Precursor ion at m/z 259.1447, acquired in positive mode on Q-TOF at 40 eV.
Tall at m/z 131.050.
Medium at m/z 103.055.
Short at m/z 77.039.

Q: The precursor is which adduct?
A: [M+H]+
Q: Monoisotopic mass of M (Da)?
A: 258.1368
Q: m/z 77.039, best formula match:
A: C6H5+
Q: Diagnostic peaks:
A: 77.039 = phenyl
Q: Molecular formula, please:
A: C15H18N2O2
Q: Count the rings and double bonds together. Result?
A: 8
Q: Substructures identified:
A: amide, tertiary amine, benzene ring, pyrrolidine, furan
Q: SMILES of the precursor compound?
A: CC1CN(Cc2cc3ccccc3o2)CC1C(N)=O
